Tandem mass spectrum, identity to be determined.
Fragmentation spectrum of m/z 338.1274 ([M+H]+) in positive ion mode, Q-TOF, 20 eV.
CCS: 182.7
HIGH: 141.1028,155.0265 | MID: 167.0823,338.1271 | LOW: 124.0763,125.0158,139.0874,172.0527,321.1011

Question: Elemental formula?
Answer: C16H20ClN3O3
Question: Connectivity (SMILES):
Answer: COc1ccc(Cl)cc1CNC(=O)N1CCCC2C(=O)NCC21
